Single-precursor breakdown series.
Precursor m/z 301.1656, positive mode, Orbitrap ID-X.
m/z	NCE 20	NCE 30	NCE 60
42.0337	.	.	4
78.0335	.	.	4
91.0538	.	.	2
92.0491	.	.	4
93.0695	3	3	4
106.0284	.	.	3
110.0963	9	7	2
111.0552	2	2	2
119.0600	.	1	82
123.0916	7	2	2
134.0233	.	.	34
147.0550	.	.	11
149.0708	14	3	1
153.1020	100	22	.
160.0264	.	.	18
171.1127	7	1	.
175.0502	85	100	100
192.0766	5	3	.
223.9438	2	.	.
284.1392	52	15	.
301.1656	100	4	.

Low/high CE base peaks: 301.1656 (C16H21N4O2+) / 175.0502 (C9H7N2O2+).
- Ionization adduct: [M+H]+
- Which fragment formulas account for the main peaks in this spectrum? 284.1392 C16H18N3O2+; 175.0502 C9H7N2O2+; 160.0264 C8H4N2O2+; 153.1020 C8H13N2O+; 149.0708 C8H9N2O+; 147.0550 C8H7N2O+; 134.0233 C7H4NO2+; 119.0600 C7H7N2+
- Identify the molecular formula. C16H20N4O2
- Annotated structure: Cn1cc(-c2ccoc2C(=O)N2CC3CCCC3(N)C2)cn1
